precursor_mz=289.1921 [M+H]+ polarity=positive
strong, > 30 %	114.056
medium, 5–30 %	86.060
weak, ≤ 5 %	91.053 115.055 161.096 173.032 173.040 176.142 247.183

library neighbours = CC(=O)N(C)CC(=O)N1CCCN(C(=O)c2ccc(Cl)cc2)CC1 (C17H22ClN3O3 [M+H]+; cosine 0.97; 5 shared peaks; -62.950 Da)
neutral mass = 288.1838
formula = C17H24N2O2
precursor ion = C17H25N2O2+
fragments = 115.055 C9H7+; 114.056 C5H8NO2+; 86.060 C4H8NO+
groups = amide; benzene ring
name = N-[(1-benzylcyclobutyl)methyl]-2-(N-methylacetamido)acetamide
smiles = CC(=O)N(C)CC(=O)NCC1(Cc2ccccc2)CCC1
instrument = Bruker timsTOF Pro 2
collision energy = 20 eV
ccs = 165.0
